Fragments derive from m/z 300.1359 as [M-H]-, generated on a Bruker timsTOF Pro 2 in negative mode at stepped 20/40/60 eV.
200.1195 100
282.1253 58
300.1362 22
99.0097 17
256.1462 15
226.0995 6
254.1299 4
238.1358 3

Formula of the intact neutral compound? C16H19N3O3. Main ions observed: 282.1253 C16H16N3O2-, 200.1195 C12H14N3-, 99.0097 C4H3O3-. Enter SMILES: Cc1cc(C)c(-c2cc(NC(=O)CCC(=O)O)[nH]n2)cc1C.
